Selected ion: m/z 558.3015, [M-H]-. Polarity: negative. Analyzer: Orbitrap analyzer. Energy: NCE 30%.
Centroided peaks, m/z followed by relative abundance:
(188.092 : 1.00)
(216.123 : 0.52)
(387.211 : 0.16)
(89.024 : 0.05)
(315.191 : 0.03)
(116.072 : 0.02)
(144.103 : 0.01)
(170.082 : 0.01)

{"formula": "C26H45N3O10", "fragments": "216.123 C10H18NO4-, 188.092 C8H14NO4-", "smiles": "CC(O)C(=O)NC(C(=O)OC(C(=O)NC(C(=O)OC(C)C(=O)NC(C(=O)O)C(C)C)C(C)C)C(C)C)C(C)C"}
